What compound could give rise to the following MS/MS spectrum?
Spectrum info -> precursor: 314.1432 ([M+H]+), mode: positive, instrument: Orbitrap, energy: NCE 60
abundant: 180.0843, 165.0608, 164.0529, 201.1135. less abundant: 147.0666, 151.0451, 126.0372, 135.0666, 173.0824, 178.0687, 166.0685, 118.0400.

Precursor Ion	C16H20N5S+
Fragments	201.1135 C11H13N4+; 180.0843 C10H14NS+; 165.0608 C9H11NS+; 164.0529 C9H10NS+; 151.0451 C8H9NS+; 147.0666 C7H7N4+; 135.0666 C6H7N4+; 126.0372 C6H8NS+
Formula	C16H19N5S
Rdbe	10
Smiles	CCc1csc(C2CCCN(c3ncnc4[nH]ccc34)C2)n1
